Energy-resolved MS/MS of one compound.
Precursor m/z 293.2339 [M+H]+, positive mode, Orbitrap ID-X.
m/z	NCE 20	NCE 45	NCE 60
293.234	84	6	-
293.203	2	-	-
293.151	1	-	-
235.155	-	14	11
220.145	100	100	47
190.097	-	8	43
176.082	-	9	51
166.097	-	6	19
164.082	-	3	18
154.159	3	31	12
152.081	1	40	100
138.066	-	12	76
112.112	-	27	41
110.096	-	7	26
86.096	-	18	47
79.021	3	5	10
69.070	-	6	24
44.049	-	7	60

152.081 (C7H10N3O+) becomes the base peak at high energy, while 220.145 (C12H18N3O+) holds that role at low energy.
{"fragments": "235.155 C12H19N4O+; 220.145 C12H18N3O+; 190.097 C10H12N3O+; 176.082 C9H10N3O+; 166.097 C8H12N3O+; 164.082 C8H10N3O+; 154.159 C10H20N+; 152.081 C7H10N3O+", "formula": "C16H28N4O", "smiles": "COc1c(C)ncnc1N1CCC(CN(C)C(C)C)CC1"}
